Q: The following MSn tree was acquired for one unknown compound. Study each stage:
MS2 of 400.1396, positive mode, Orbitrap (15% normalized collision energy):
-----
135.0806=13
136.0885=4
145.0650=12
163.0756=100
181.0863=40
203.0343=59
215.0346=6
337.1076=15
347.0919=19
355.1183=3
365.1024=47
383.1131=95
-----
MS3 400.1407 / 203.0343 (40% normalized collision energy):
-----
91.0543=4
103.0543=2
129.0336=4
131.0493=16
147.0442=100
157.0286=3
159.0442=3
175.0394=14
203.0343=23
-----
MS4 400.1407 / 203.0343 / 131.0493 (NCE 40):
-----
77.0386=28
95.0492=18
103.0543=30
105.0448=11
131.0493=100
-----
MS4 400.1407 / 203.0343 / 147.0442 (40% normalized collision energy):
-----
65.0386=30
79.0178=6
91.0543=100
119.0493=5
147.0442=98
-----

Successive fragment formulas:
C21H22NO7+, minus C10H15NO3 gives C11H7O4+, minus C2O3 gives C9H7O+
C21H22NO7+, minus C10H15NO3 gives C11H7O4+, minus C2O2 gives C9H7O2+
Give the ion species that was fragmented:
[M+NH4]+
Which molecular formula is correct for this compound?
C21H18O7
What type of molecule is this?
Phenylpropanoids and polyketides > Coumarins and derivatives > Furanocoumarins
Give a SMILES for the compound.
CC1=CC(CC2(C)OC2COc2c3occc3cc3ccc(=O)oc23)OC1=O
Compound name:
2',3'-Epoxyindicolactone
